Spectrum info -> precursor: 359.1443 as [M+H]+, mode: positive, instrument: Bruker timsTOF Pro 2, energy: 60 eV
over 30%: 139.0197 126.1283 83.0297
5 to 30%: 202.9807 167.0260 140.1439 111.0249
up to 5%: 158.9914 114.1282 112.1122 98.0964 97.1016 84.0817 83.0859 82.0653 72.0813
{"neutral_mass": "358.1363", "fragments": "202.9807 C7H4FO4S+, 140.1439 C9H18N+, 139.0197 C7H4FO2+, 126.1283 C8H16N+, 114.1282 C7H16N+, 111.0249 C6H4FO+, 97.1016 C7H13+, 83.0859 C6H11+", "formula": "C16H23FN2O4S", "smiles": "CC1(C)CCCN(CCNS(=O)(=O)c2cc(F)cc(C(=O)O)c2)C1"}
